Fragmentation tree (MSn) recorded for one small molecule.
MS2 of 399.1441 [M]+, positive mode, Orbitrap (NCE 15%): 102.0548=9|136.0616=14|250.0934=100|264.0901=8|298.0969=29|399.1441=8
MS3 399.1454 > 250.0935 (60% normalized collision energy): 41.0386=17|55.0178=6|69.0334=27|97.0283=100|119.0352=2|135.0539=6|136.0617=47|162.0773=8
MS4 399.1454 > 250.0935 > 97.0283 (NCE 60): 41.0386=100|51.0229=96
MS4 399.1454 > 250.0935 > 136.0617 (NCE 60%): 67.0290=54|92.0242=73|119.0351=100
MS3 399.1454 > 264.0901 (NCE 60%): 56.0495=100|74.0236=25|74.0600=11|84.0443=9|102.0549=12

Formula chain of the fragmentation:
C15H23N6O5S+ -(C5H11NO2S)-> C10H12N5O3+ -(C5H7N5O)-> C5H5O2+
C15H23N6O5S+ -(C5H11NO2S)-> C10H12N5O3+ -(C5H6O3)-> C5H6N5+
C15H23N6O5S+ -(C5H5N5)-> C10H18NO5S+
1. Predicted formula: C15H23N6O5S+
2. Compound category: 5-deoxy-5-thionucleosides
3. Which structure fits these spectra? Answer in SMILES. C[S+](CCC(N)C(=O)O)CC1OC(n2cnc3c(N)ncnc32)C(O)C1O
4. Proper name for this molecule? S-adenosyl-L-methionine
5. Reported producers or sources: Homo sapiens, Arabidopsis thaliana
